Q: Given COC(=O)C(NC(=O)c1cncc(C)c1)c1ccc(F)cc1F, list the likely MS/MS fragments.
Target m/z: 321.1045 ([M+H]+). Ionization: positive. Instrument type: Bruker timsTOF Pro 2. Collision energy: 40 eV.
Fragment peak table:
92.0499 | 0.12; 93.0577 | 0.16; 94.0650 | 0.09; 119.0609 | 0.07; 122.0604 | 0.23; 142.0468 | 0.08; 147.0559 | 1.00; 157.0463 | 0.03; 213.0827 | 0.04; 216.0616 | 0.05; 218.0747 | 0.05; 233.0885 | 0.04; 241.0772 | 0.28; 243.0729 | 0.08; 246.0601 | 0.04; 261.0838 | 0.80
Ion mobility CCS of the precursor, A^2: 179.4
